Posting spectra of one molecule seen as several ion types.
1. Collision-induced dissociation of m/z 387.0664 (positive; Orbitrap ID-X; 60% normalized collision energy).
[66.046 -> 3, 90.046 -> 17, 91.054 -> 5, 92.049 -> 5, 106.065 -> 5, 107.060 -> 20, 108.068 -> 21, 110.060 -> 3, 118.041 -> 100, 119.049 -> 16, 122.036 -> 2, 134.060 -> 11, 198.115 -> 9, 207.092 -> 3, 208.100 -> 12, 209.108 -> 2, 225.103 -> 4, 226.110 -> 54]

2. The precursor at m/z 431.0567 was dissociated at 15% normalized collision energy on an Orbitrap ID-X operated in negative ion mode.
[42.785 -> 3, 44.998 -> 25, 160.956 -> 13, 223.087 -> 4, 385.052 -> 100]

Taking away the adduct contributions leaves 386.0591 from 387.0664 as [M+H]+, 386.0585 from 431.0567 as [M+HCOO]-.
Formula	C20H16Cl2N2O2
Fragments	from the [M+H]+ precursor, 226.110 C14H14N2O+, 119.049 C8H7O+, 108.068 C6H8N2+, 107.060 C6H7N2+, 90.046 C7H6+
Smiles	O=C(NCc1ccccn1)c1ccc(COc2cc(Cl)ccc2Cl)cc1
